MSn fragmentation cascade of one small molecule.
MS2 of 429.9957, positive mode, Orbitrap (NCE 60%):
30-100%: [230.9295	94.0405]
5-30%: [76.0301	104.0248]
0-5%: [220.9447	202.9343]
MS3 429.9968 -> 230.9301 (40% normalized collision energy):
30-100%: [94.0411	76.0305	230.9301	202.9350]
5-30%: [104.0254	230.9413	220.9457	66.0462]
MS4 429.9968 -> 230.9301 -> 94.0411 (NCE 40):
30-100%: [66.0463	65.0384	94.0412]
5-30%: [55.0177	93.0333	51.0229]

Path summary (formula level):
C16H17INO3S+ -(C9H13NO2S)-> C7H4IO+
Q: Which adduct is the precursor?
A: [M+H]+
Q: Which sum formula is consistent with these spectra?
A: C16H16INO3S
Q: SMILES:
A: COC(=O)c1cc(C(C)C)sc1NC(=O)c1ccccc1I
